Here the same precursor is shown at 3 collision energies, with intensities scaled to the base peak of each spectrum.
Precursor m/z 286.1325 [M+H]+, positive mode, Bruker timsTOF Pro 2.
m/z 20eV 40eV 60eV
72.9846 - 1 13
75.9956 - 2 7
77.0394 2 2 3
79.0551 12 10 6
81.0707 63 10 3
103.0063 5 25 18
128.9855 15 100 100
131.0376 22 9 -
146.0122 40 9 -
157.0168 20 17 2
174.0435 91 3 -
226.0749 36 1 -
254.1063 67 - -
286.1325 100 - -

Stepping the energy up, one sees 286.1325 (C13H21ClN3O2+) lose its lead to 128.9855 (C4H2ClN2O+).
{"fragments": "254.1063 C12H17ClN3O+, 226.0749 C10H13ClN3O+, 174.0435 C6H9ClN3O+, 157.0168 C6H6ClN2O+, 146.0122 C4H5ClN3O+, 131.0376 C5H8ClN2+, 128.9855 C4H2ClN2O+, 103.0063 C3H4ClN2+", "formula": "C13H20ClN3O2", "smiles": "CCn1ncc(Cl)c1C(=O)NC1(CCOC)CCC1"}
